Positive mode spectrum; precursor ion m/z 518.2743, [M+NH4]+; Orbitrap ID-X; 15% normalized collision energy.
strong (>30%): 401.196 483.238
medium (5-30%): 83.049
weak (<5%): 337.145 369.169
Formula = C28H36O8
Class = Tannins
Smiles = CC=C(C)C(=O)Oc1c(OC)c(OC)cc2c1-c1c(cc(OC)c(OC)c1OC)CC(C)(O)C(C)C2
Main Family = Schisandraceae
